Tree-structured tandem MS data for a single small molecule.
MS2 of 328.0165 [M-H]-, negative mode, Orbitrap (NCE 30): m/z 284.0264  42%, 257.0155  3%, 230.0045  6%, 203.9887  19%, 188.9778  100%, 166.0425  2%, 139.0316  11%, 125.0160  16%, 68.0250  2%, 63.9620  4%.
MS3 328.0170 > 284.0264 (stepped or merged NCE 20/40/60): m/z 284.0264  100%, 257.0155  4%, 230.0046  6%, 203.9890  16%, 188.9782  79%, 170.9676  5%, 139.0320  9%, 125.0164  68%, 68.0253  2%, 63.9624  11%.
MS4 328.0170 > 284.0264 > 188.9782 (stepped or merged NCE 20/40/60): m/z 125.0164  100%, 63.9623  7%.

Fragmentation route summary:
C12H11ClN3O4S- -(CO2)-> C11H11ClN3O2S- -(C4H5N3)-> C7H6ClO2S-
FORMULA	C12H12ClN3O4S
SMILES	Clc1ccc(S(=O)(=O)Nc2cnn(CC(=O)O)c2)c(C)c1
